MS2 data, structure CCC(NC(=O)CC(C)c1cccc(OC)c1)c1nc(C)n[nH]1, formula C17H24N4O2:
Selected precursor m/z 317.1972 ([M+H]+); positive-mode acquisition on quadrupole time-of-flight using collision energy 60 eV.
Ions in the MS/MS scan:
68.050 (3.7); 77.039 (21.4); 79.054 (25.7); 83.061 (6.7); 84.056 (13.7); 91.055 (11.5); 96.056 (37.1); 103.054 (28.0); 105.070 (53.7); 119.049 (2.1); 120.057 (13.5); 121.065 (9.3); 124.087 (100.0); 135.081 (32.6)
CCS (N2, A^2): 172.3
